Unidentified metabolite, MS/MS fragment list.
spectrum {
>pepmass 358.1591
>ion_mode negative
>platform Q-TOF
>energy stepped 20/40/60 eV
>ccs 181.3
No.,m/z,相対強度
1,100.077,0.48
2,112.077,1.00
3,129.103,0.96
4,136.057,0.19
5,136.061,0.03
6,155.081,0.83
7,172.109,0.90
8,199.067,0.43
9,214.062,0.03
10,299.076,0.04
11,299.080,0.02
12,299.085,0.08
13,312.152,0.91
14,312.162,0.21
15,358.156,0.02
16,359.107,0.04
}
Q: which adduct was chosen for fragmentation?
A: [M+HCOO]-
Q: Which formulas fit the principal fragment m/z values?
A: 312.152 C15H20F2N3O2-; 172.109 C7H14N3O2-; 155.081 C7H11N2O2-; 129.103 C6H13N2O-; 112.077 C6H10NO-
Q: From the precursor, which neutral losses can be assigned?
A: CH2O2 (formic acid from the adduct) to 312.152
Q: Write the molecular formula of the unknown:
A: C15H21F2N3O2
Q: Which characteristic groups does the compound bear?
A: amide, urea, benzene ring, aryl fluoride
Q: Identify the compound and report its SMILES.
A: CC(C)NC(=O)CCNC(=O)NCCc1ccc(F)cc1F
